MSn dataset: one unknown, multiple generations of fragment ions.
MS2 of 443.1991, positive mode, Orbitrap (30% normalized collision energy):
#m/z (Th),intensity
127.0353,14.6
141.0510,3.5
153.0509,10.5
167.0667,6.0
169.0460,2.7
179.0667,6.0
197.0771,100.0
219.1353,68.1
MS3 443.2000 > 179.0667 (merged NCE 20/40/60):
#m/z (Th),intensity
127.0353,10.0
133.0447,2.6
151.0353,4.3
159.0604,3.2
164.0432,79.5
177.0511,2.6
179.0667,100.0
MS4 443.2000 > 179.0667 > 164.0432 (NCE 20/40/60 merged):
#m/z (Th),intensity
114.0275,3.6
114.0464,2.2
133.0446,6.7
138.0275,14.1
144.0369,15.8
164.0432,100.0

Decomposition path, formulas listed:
C22H25F2N6O2+ -(C11H16N6O2)-> C11H9F2+ -(CH3)-> C10H6F2+
ADDUCT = [M+H]+
FORMULA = C22H24F2N6O2
SMILES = CC1CN(C(=O)C2(c3ccc(F)cc3F)CCOCC2)CCN1c1nccn2cnnc12
